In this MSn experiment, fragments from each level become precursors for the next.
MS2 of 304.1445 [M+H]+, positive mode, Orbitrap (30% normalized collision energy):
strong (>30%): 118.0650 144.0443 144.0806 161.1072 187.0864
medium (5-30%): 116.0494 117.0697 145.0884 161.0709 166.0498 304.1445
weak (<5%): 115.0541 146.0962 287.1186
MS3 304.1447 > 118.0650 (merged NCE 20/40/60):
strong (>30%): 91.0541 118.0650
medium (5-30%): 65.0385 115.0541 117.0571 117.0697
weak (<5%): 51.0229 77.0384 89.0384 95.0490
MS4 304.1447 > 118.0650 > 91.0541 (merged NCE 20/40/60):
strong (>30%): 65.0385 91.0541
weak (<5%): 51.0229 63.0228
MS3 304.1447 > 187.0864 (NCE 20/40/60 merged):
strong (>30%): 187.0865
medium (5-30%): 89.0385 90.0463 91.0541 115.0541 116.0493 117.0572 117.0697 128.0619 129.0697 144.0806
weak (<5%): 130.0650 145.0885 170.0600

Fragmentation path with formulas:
C19H18N3O+ -(C11H10N2O)-> C8H8N+ -(CHN)-> C7H7+
C19H18N3O+ -(C8H7N)-> C11H11N2O+
- What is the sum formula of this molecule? C19H17N3O
- Which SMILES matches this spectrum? O=C(NN=C1CCCc2ccccc21)c1c[nH]c2ccccc12
